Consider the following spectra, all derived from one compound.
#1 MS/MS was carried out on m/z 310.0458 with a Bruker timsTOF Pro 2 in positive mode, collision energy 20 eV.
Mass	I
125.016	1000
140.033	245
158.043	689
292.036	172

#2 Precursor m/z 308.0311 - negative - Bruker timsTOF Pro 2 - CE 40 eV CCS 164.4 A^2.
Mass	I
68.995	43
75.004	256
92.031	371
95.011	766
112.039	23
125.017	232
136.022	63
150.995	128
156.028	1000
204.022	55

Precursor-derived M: 309.0385 from 310.0458 as [M+H]+; 309.0384 from 308.0311 as [M-H]-.
What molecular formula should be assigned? C12H11ClF3NO3. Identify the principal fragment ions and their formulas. from the [M+H]+ precursor, 292.036 C12H10ClF3NO2+; 158.043 C4H7F3NO2+; 140.033 C4H5F3NO+. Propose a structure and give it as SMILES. O=C(O)CC(NC(=O)Cc1cccc(Cl)c1)C(F)(F)F.
